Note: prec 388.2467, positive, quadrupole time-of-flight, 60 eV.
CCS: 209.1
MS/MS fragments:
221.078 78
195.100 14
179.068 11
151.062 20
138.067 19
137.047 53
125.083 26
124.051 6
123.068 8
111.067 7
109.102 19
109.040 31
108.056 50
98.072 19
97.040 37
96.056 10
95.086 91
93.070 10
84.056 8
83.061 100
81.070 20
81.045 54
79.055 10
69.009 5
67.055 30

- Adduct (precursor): [M+H]+
- Based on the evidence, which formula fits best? C19H29N7O2
- Structure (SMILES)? Cc1nc(Cn2nnc(NC(=O)NC3CCC4(CCCCC4)CC3)c2C)no1
